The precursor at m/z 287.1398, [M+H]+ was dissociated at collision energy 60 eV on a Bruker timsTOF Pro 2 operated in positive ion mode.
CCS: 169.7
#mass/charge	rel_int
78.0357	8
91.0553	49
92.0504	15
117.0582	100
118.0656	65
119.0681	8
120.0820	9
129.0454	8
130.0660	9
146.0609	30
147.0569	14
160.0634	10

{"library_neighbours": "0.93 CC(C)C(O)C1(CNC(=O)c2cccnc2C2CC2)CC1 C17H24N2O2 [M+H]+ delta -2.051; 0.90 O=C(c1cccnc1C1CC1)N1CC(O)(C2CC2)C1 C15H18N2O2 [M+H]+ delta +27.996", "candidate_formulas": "C9H18N8OS (+0.3 ppm), C16H18N2O3 (+2.7 ppm), C7H23N6O2PS (-5.4 ppm), C14H15FN6 (-5.9 ppm); 31 CHNOPSFCl formulas within 10 ppm", "formula": "C16H18N2O3", "fragments": "118.0656 C8H8N+, 117.0582 C8H7N+, 91.0553 C7H7+", "name": "rac-(1R,6S,7S)-3-(2-cyclopropylpyridine-3-carbonyl)-3-azabicyclo[4.1.0]heptane-7-carboxylic acid", "smiles": "O=C(O)C1C2CCN(C(=O)c3cccnc3C3CC3)CC21"}
